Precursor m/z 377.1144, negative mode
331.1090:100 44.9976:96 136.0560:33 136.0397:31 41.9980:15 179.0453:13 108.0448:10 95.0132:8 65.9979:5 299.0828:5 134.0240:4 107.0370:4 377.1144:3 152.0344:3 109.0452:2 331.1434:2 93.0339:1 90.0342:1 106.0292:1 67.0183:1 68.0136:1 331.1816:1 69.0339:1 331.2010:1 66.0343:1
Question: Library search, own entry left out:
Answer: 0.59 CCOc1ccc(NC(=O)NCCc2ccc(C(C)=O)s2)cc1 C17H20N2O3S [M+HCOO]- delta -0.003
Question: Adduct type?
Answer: [M+HCOO]-
Question: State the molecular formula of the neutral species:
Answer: C17H17FN2O4
Question: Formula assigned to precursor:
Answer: C18H18FN2O6-
Question: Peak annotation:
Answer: 331.1090 C17H16FN2O4-; 136.0560 C8H7FN-; 44.9976 CHO2-
Question: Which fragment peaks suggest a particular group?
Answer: 41.9980 = cyanate
Question: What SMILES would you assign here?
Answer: C(NC(=O)Nc1ccc2c(c1)OCO2)C(OC)c1cccc(F)c1
Question: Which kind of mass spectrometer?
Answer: Orbitrap ID-X
Question: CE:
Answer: merged NCE 15/20/60
